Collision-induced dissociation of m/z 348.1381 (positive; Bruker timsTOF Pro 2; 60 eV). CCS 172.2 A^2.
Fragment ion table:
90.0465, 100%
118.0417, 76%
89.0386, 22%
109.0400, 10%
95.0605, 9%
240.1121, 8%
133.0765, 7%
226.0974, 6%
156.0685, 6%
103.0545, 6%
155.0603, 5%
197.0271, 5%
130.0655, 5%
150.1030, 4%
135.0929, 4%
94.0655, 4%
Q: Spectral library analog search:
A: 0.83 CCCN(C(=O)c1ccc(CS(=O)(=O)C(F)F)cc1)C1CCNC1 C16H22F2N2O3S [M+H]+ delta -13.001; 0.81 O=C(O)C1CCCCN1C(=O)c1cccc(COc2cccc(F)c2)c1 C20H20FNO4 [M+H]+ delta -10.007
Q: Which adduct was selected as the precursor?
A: [M+H]+
Q: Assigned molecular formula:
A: C17H21N3O3S
Q: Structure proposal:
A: Cn1cc(C2CCCN2C(=O)c2cccc(CS(C)(=O)=O)c2)cn1
